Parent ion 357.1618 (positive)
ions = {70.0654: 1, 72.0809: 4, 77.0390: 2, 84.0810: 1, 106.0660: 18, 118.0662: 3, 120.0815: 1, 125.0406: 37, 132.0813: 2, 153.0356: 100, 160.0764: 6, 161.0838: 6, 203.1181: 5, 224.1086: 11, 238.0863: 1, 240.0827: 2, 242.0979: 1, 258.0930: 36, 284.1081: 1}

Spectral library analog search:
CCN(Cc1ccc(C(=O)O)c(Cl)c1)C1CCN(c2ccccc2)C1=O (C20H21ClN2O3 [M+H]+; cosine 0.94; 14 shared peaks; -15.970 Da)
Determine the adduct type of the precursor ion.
[M+H]+
Which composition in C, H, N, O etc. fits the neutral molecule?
C20H21FN2O3
Loss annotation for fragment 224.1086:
C8H7NO
Q: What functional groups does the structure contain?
carboxylic acid; lactam; tertiary amine; benzene ring; aryl fluoride
Write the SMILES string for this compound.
CCN(Cc1ccc(C(=O)O)cc1F)C1CCN(c2ccccc2)C1=O
Give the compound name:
4-{[ethyl(2-oxo-1-phenylpyrrolidin-3-yl)amino]methyl}-3-fluorobenzoic acid
Instrument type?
Bruker timsTOF Pro 2
CE:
40 eV
CCS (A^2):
187.0
